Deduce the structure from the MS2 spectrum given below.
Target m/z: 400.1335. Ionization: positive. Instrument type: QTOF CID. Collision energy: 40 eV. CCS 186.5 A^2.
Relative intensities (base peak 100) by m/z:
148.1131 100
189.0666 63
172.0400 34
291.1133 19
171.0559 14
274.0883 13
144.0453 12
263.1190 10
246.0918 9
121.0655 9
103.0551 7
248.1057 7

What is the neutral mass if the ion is [M+H]+? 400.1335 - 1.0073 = 399.1262 Da.
Accurate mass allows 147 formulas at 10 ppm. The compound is C20H21N3O4S (+2.4 ppm, 12 rings plus double bonds).
Diagnostic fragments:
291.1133 C18H15N2O2+, loss of C2H7NO2S
263.1190 C17H15N2O+, loss of C3H7NO3S
189.0666 C10H9N2O2+, loss of C10H13NO2S
172.0400 C10H6NO2+, loss of C10H16N2O2S
171.0559 C10H7N2O+, loss of C10H15NO3S
144.0453 C9H6NO+, loss of C11H16N2O3S
103.0551 C8H7+, loss of C12H15N3O4S
Each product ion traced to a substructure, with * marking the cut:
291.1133 *c1ccc(C(C)NC(=O)c2cc(O)nc3ccccc23)cc1
189.0666 *NC(=O)c1cc(O)nc2ccccc12
172.0400 *C(=O)c1cc(O)nc2ccccc12
171.0559 *NC(=O)c1cc(*)nc2ccccc12
The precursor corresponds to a C20H21N3O4S species with structure CC(NC(=O)c1cc(O)nc2ccccc12)c1ccc(S(=O)(=O)N(C)C)cc1.
